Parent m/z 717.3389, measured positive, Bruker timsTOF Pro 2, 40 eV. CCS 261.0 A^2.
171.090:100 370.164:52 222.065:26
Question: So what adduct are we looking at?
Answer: [2M+Na]+
Question: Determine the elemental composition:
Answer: C20H21N5O
Question: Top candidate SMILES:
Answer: O=C(Nc1ccn(Cc2ccccc2)n1)N(Cc1ccccn1)C1CC1
